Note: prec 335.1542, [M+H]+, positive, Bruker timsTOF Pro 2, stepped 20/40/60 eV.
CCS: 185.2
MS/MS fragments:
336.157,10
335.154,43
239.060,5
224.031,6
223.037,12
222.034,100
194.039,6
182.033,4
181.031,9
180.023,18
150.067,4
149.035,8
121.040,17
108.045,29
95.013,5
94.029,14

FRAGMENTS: 239.060 C9H11N4O2S+; 222.034 C9H8N3O2S+; 194.039 C8H8N3OS+; 180.023 C7H6N3OS+; 150.067 C7H8N3O+
FORMULA: C16H22N4O2S
NAME: N-cycloheptyl-2-{[5-(furan-2-yl)-4-methyl-4H-1,2,4-triazol-3-yl]sulfanyl}acetamide
SMILES: Cn1c(SCC(=O)NC2CCCCCC2)nnc1-c1ccco1
